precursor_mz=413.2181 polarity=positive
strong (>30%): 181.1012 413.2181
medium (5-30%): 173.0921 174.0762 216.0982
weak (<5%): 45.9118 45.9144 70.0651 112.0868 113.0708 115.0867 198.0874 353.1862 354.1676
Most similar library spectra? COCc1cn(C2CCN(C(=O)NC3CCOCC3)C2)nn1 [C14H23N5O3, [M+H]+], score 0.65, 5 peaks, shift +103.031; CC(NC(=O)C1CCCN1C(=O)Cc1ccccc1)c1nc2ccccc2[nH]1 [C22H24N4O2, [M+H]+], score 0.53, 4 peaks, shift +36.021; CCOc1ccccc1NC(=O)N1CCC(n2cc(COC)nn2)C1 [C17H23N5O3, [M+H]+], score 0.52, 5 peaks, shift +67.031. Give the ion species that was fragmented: [M+H]+. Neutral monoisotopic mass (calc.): 412.2111. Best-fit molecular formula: C22H28N4O4. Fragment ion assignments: 216.0982 C8H14N3O4+; 181.1012 C14H13+; 174.0762 C7H12NO4+. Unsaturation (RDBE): 11. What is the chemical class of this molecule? Benzene and substituted derivatives / Diphenylmethanes. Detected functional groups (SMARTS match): carboxylic acid, amide, guanidine, benzene ring. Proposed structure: NC(N)=NCCCC(NC(=O)COCC(c1ccccc1)c1ccccc1)C(=O)O. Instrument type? Orbitrap ID-X. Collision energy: NCE 20%.
